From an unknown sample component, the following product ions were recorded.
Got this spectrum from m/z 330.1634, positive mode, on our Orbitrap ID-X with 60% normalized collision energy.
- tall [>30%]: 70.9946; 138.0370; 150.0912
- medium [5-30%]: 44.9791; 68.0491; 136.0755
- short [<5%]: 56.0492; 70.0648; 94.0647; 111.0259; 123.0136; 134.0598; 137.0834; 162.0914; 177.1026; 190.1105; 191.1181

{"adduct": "[M+H]+", "neutral_mass": "329.1562", "formula": "C18H23N3OS", "smiles": "O(C)c1cccc(N2CCN(Cc3csc(C4CC4)n3)CC2)c1"}
